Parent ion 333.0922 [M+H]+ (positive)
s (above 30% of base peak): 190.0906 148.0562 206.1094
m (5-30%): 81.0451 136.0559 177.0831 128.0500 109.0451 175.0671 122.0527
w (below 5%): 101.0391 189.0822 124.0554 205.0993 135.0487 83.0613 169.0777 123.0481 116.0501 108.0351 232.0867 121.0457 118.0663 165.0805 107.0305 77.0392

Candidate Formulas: C8H21ClN6O2S2 (-2.0 ppm), C16H14ClFN4O (+2.7 ppm), C11H19F2O7P (+3.8 ppm), C14H16N6S2 (-8.6 ppm), C11H16F4N2O3S (+9.5 ppm); 87 CHNOPSFCl formulas within 10 ppm
Formula: C16H14ClFN4O
Fragments: 206.1094 C11H13FN3+, 190.0906 C11H11FN2+, 189.0822 C11H10FN2+, 177.0831 C10H10FN2+, 175.0671 C10H8FN2+, 136.0559 C8H7FN+, 109.0451 C7H6F+, 81.0451 C4H5N2+
Diagnostic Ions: 109.0451 = fluorobenzyl
Smiles: Cc1nccn1-c1ccc(CNC(=O)c2cc(Cl)c[nH]2)cc1F
Name: 4-chloro-N-{[3-fluoro-4-(2-methyl-1H-imidazol-1-yl)phenyl]methyl}-1H-pyrrole-2-carboxamide
Instrument: Bruker timsTOF Pro 2
Collision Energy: 60 eV
Ccs: 185.4
